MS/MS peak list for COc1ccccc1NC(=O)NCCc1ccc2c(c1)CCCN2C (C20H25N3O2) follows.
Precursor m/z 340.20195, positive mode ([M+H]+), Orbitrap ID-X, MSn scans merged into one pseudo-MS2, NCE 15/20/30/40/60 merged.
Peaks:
# High, above 30% of base peak
131.07277 146.09619 174.12760 217.13349
# Mid, 5-30%
77.03844 80.04943 95.04900 103.05406 109.05216 124.07545 130.06496 189.10204
